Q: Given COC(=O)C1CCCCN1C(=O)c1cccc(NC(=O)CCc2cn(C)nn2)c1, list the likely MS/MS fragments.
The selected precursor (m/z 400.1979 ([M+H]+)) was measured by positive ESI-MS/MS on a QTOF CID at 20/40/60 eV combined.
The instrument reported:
**DOMINANT (over 30%)** 138.067 [C6H8N3O+],257.104 [C13H13N4O2+]
**INTERMEDIATE (5 to 30%)** 130.066 [C9H8N+],146.025 [C8H4NO2+],187.087 [C11H11N2O+],340.178 [C18H22N5O2+],400.199 [C20H26N5O4+]
CCS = 198.2
